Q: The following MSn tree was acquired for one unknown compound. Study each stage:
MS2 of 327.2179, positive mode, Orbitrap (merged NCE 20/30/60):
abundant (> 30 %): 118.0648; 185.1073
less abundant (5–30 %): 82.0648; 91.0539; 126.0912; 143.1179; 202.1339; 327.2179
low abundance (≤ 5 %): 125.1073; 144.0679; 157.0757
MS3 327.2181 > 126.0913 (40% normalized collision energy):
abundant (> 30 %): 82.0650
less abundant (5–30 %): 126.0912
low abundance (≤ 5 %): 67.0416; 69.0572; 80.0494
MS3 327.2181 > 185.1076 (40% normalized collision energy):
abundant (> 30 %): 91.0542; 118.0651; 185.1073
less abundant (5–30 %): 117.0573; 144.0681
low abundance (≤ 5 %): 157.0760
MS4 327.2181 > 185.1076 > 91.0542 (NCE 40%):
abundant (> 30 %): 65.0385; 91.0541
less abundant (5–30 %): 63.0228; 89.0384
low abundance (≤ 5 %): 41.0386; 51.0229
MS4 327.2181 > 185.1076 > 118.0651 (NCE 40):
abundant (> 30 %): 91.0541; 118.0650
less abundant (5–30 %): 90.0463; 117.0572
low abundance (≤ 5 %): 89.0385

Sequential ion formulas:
C19H27N4O+ -(C12H15N3)-> C7H12NO+
C19H27N4O+ -(C7H14N2O)-> C12H13N2+ -(C5H6N2)-> C7H7+
adduct	[M+H]+
formula	C19H26N4O
smiles	CCC(NC(=O)CCC1CCNC1)c1ncc(-c2ccccc2)[nH]1
